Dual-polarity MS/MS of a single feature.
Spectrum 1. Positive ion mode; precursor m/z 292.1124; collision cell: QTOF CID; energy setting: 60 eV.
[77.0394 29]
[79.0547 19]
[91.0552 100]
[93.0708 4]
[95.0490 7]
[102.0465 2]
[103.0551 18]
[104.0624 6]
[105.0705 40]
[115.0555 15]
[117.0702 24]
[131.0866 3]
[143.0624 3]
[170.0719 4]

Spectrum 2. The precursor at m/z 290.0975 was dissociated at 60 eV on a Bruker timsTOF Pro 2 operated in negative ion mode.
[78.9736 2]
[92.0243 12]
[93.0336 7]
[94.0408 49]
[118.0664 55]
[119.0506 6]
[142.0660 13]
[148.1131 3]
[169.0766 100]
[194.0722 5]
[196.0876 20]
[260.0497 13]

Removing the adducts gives 291.1051 from 292.1124 as [M+H]+, 291.1048 from 290.0975 as [M-H]-.
Which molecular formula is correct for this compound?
C14H17N3O2S
Main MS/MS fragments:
from the [M-H]- precursor, 260.0497 C12H10N3O2S-, 94.0408 C4H4N3-, 92.0243 C4H2N3-
Name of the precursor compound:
4-(butan-2-yl)-N-(pyrazin-2-yl)benzene-1-sulfonamide
Molecular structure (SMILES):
CCC(C)c1ccc(S(=O)(=O)Nc2cnccn2)cc1
